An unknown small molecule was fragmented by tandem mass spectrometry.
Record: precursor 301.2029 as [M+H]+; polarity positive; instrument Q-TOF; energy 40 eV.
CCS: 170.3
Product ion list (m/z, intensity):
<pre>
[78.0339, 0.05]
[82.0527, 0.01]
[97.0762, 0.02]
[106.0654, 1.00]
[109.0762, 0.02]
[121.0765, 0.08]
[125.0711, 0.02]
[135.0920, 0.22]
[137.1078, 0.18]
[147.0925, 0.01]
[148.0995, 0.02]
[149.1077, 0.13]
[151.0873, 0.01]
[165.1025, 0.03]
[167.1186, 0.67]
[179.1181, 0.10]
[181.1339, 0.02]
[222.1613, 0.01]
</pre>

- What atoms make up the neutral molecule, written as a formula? C17H24N4O
- Putative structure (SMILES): CCn1ccnc1C1OCCC1CNC(C)c1ccccn1
